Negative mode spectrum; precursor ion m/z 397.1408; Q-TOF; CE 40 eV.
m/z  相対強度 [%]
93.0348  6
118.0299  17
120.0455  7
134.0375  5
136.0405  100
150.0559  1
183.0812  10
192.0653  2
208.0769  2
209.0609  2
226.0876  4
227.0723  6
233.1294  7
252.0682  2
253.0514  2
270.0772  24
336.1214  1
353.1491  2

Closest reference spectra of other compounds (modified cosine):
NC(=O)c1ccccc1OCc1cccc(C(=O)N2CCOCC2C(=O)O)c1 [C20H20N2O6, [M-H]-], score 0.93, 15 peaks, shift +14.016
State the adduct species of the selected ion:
[M-H]-
Exact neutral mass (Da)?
398.1478
Which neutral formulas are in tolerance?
C21H22N2O6 (+0.7 ppm), C16H22F4N2O5 (+4.0 ppm), C13H22F3N6O3P (+9.5 ppm); 141 CHNOPSFCl formulas within 10 ppm
Chemical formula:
C21H22N2O6
Which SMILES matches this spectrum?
NC(=O)c1ccccc1OCc1cccc(C(=O)N2CCOC(CC(=O)O)C2)c1
